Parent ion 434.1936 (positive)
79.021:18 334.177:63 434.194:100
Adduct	[M+Na]+
Formula	C24H29NO5
Fragments	334.177 C20H25NNaO2+
Class	Benzenoids > Benzene and substituted derivatives > Biphenyls and derivatives
Smiles	CCOC(=O)C(C)CC(Cc1ccc(-c2ccccc2)cc1)NC(=O)CCC(=O)O
Name	Sacubitril
Instrument	Orbitrap ID-X
Collision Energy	stepped or merged NCE 20/30/60
